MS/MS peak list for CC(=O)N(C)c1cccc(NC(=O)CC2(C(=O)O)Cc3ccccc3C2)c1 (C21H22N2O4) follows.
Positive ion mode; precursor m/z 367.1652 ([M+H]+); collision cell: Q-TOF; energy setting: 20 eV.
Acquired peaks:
129.071 <29> "C10H9+" | 165.103 <739> "C9H13N2O+" | 175.076 <29> "C11H11O2+" | 279.151 <43> "C18H19N2O+" | 307.144 <131> "C19H19N2O2+" | 321.161 <999> "C20H21N2O2+" |
349.156 <300> "C21H21N2O3+" | 367.166 <258> "C21H23N2O4+"
